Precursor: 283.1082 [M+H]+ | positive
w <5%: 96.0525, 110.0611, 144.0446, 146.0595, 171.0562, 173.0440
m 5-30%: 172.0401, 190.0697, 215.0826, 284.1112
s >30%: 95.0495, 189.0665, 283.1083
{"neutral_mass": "282.1004", "candidate_formulas": "C16H14N2O3 (+1.7 ppm), C10H20Cl2N4O (-1.7 ppm), C14H19O4P (-4.2 ppm), C15H19ClO3 (-4.8 ppm), C16H17ClF2 (+7.9 ppm); 32 CHNOPSFCl formulas within 10 ppm", "formula": "C16H14N2O3", "precursor_ion": "C16H15N2O3+", "fragments": "215.0826 C12H11N2O2+; 189.0665 C10H9N2O2+; 172.0401 C10H6NO2+; 95.0495 C6H7O+", "smiles": "CC(NC(=O)c1cc(O)nc2ccccc12)c1ccco1", "instrument": "Bruker timsTOF Pro 2", "collision_energy": "20 eV", "ccs": "168.8"}
